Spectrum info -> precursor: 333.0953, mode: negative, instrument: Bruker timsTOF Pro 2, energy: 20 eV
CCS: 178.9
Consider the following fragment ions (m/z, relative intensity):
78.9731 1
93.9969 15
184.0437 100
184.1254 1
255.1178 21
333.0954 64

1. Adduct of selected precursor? [M-H]-
2. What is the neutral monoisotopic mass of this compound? 334.1021
3. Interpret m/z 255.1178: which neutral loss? CH2O2S
4. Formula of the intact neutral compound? C13H22N2O4S2
5. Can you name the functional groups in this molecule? sulfonamide, benzene ring
6. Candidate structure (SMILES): CCc1ccc(S(=O)(=O)NCC(C)(C)NS(C)(=O)=O)cc1
7. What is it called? N-[1-(4-ethylbenzenesulfonamido)-2-methylpropan-2-yl]methanesulfonamide
